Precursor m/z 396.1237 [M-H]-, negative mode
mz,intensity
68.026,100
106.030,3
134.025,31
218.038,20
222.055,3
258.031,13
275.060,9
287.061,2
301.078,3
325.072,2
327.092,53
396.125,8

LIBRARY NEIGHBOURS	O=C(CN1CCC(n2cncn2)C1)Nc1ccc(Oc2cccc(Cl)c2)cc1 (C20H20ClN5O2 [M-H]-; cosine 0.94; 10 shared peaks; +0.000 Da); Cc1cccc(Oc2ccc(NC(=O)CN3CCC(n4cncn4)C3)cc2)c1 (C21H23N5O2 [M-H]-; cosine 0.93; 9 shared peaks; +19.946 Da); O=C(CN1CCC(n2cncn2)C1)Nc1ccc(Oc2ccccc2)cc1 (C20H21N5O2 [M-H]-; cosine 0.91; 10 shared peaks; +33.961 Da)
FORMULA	C20H20ClN5O2
FRAGMENTS	327.092 C18H16ClN2O2-; 134.025 C7H4NO2-; 68.026 C2H2N3-
SMILES	O=C(CN1CCC(n2cncn2)C1)Nc1ccc(Oc2ccccc2Cl)cc1
INSTRUMENT	Bruker timsTOF Pro 2
COLLISION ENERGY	40 eV
CCS	204.6
